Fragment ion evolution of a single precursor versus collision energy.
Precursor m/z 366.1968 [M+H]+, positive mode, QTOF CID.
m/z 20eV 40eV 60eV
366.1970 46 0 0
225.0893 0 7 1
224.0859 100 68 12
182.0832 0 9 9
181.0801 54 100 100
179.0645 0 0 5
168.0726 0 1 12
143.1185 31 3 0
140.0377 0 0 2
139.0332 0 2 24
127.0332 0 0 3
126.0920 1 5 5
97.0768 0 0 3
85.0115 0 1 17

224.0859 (C10H14N3OS+) rules the low-energy spectrum, and 181.0801 (C9H13N2S+) rules the high-energy one.
Formula: C17H27N5O2S
Smiles: NC(=O)CC1CCCN(C(=O)NCCc2csc(N3CCCC3)n2)C1
